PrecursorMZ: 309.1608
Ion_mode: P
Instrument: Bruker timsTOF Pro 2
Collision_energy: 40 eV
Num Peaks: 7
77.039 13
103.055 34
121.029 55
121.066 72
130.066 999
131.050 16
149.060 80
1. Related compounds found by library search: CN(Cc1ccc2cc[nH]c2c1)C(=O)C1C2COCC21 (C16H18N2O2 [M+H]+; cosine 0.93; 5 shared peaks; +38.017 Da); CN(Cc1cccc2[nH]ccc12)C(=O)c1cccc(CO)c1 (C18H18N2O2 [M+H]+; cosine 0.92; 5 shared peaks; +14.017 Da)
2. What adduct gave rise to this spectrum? [M+H]+
3. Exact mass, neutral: 308.1525
4. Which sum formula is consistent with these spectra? C19H20N2O2
5. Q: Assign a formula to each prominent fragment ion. 149.060 C9H9O2+; 130.066 C9H8N+; 121.066 C8H9O+; 121.029 C7H5O2+; 103.055 C8H7+
6. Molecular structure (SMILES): CCOc1ccccc1C(=O)N(C)Cc1cccc2[nH]ccc12
